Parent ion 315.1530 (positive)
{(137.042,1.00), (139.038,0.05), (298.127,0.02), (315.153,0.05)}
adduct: [M+H]+
neutral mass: 314.1453
formula: C18H22N2OS
fragments: 137.042 C8H9S+
smiles: CSc1ccc(CN(C)C(=O)C(CN)c2ccccc2)cc1
instrument: Bruker timsTOF Pro 2
collision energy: 20 eV
ccs: 179.6
